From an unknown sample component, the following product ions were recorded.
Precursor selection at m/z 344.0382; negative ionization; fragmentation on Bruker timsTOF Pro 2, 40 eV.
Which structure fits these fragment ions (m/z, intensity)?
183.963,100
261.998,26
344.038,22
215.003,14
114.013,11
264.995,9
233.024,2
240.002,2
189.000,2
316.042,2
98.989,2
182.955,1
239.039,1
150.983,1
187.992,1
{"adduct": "[M-H]-", "formula": "C15H12ClN5OS", "name": "N-{3-chloro-4-[(4-methyl-4H-1,2,4-triazol-3-yl)sulfanyl]phenyl}pyridine-2-carboxamide", "smiles": "c1(Sc2ccc(NC(=O)c3ccccn3)cc2Cl)nncn1C"}
